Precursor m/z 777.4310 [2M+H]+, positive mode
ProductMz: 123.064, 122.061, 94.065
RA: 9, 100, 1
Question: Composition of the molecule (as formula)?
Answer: C20H28N4O4
Question: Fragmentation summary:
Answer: 122.061 C7H8NO+
Question: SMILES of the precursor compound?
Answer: COC1(c2nc(C3CCOCC3)no2)CCN(C(=O)c2ccc(C)n2C)CC1
Question: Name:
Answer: 1-(1,5-dimethyl-1H-pyrrole-2-carbonyl)-4-methoxy-4-[3-(oxan-4-yl)-1,2,4-oxadiazol-5-yl]piperidine
Question: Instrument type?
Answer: Bruker timsTOF Pro 2
Question: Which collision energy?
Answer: 60 eV
Question: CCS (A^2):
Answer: 292.1
